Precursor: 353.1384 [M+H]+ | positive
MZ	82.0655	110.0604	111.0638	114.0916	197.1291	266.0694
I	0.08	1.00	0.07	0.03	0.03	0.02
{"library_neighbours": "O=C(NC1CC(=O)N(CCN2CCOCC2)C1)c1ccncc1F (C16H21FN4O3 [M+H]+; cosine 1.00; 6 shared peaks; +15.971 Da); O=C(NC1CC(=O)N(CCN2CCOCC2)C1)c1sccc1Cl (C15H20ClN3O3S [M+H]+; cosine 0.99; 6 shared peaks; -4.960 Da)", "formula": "C16H21ClN4O3", "smiles": "O=C(NC1CC(=O)N(CCN2CCOCC2)C1)c1ccc(Cl)cn1", "instrument": "Bruker timsTOF Pro 2", "collision_energy": "40 eV", "ccs": "180.2"}
